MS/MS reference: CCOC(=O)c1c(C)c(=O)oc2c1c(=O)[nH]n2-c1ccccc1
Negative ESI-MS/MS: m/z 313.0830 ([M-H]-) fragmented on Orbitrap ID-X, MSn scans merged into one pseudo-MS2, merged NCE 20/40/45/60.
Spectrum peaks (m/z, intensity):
41.998 103 CNO-
77.027 44
78.035 289
79.019 62
92.051 51
105.035 80
133.041 172
168.069 94
212.059 100 C12H8N2O2-
213.067 417 C12H9N2O2-
241.062 999 C13H9N2O3-
313.083 507 C16H13N2O5-
